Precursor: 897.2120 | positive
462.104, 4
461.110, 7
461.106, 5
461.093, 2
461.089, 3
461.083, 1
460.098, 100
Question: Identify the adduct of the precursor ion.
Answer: [2M+Na]+
Question: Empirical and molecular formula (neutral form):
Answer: C20H19N7OS2
Question: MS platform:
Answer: Bruker timsTOF Pro 2
Question: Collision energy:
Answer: 40 eV
